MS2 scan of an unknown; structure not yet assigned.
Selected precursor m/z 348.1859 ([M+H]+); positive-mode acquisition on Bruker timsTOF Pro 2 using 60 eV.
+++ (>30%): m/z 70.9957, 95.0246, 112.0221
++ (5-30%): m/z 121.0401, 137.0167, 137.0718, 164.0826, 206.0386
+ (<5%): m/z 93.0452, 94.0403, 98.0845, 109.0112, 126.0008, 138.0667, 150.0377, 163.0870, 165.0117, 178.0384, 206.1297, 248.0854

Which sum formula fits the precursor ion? C17H26N5OS+
Top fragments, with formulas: 137.0718 C7H9N2O+; 112.0221 C5H6NS+; 95.0246 C4H3N2O+
Propose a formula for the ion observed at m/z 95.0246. C4H3N2O+
Elemental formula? C17H25N5OS
rdbe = 8
Which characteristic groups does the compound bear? amide; tertiary amine; pyrazole; thiazole
Molecule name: 1-[(2-methyl-1,3-thiazol-4-yl)methyl]-4-(1-propyl-1H-pyrazole-5-carbonyl)-1,4-diazepane
Structure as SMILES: CCCn1nccc1C(=O)N1CCCN(Cc2csc(C)n2)CC1
